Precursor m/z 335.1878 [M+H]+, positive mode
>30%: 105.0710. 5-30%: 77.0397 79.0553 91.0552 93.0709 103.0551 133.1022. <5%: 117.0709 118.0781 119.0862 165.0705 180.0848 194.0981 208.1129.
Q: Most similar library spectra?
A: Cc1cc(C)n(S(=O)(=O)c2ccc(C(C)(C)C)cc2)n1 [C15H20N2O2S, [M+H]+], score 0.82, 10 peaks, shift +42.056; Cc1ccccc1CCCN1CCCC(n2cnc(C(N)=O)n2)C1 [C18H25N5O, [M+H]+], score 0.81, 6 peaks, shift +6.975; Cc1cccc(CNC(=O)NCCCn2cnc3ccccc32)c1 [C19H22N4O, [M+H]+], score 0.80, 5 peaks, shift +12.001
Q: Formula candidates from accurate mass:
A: C20H22N4O (+3.5 ppm), C10H20F2N10O (+4.7 ppm), C17H32ClO2P (-6.9 ppm), C13H19FN10 (+8.1 ppm); 29 CHNOPSFCl formulas within 10 ppm
Q: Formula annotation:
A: C20H22N4O
Q: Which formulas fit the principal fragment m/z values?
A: 133.1022 C10H13+, 93.0709 C7H9+, 91.0552 C7H7+
Q: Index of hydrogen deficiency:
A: 12
Q: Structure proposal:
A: Cc1ccc(C(C)(C)C(=O)Nc2cccc(Cn3cncn3)c2)cc1
Q: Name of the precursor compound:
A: 2-methyl-2-(4-methylphenyl)-N-{3-[(1H-1,2,4-triazol-1-yl)methyl]phenyl}propanamide
Q: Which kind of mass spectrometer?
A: Bruker timsTOF Pro 2
Q: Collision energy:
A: 60 eV
Q: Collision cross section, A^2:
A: 190.3
